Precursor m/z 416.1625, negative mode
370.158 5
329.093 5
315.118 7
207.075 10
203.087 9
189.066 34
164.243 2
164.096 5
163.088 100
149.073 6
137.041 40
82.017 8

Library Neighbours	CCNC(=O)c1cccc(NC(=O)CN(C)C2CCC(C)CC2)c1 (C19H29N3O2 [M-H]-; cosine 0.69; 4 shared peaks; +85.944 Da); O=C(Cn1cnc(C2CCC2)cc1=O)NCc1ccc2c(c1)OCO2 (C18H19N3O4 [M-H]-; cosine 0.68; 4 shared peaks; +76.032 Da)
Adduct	[M+HCOO]-
Candidate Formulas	C20H22FN3O3 (-0.6 ppm), C21H26NO3P (-2.0 ppm), C18H22ClN7 (+4.8 ppm), C18H21F4N3O (+6.0 ppm), C14H28F2N3O2PS (+9.4 ppm); 70 CHNOPSFCl formulas within 10 ppm
Formula	C20H22FN3O3
Groups	amide; benzene ring; morpholine; pyrimidine; aryl fluoride
Name	6-cyclobutyl-3-{2-[2-(4-fluorophenyl)morpholin-4-yl]-2-oxoethyl}-3,4-dihydropyrimidin-4-one
Smiles	C(=O)(Cn1cnc(C2CCC2)cc1=O)N1CCOC(c2ccc(F)cc2)C1
Instrument	Bruker timsTOF Pro 2
Collision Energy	40 eV
Ccs	206.8
